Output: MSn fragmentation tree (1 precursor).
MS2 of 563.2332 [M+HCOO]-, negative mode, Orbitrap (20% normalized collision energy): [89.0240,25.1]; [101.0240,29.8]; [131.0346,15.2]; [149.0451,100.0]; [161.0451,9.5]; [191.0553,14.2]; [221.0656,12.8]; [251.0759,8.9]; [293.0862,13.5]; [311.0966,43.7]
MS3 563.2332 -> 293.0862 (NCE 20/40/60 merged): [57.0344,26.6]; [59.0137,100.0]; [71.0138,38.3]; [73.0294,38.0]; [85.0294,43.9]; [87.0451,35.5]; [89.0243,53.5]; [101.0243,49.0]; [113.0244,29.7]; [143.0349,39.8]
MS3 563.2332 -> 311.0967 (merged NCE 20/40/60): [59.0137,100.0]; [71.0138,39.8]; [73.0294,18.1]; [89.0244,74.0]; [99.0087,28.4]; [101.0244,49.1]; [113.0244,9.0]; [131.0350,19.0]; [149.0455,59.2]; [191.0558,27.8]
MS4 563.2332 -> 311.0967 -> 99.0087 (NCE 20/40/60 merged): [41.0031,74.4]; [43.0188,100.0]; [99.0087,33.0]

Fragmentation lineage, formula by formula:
C25H39O14- -(C14H22O5)-> C11H17O9-
C25H39O14- -(C14H20O4)-> C11H19O10- -(C7H16O7)-> C4H3O3-
- Elemental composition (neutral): C24H38O12
- Chemotaxonomic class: Terpene glycosides
- SMILES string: CC(=O)C=C=C1C(C)(C)CC(O)CC1(C)OC1OC(COC2OCC(O)(CO)C2O)C(O)C(O)C1O
